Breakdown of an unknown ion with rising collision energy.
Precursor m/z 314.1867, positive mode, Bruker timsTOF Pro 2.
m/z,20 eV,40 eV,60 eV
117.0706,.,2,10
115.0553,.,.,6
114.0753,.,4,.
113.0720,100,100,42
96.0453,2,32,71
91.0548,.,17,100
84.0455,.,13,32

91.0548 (C7H7+) becomes the base peak at high energy, while 113.0720 (C5H9N2O+) holds that role at low energy.
Adduct: [M+H]+
Fragments: 113.0720 C5H9N2O+, 96.0453 C5H6NO+, 91.0548 C7H7+, 84.0455 C4H6NO+
Formula: C18H23N3O2
Smiles: Cc1cc(CNC(=O)NCC2(Cc3ccccc3)CCC2)no1
